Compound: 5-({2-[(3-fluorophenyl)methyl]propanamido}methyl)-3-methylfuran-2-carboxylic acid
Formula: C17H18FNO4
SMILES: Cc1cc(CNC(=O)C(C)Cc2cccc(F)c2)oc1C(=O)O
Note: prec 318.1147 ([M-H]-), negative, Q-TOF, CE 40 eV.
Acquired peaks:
96.0116 (4), 148.0325 (55, C9H5FO-), 163.0568 (100, C10H8FO-), 180.0809 (19), 180.0851 (85), 200.1190 (4), 209.0936 (23), 263.1126 (4), 271.0664 (4, C15H10FNO3-)
CCS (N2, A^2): 181.4
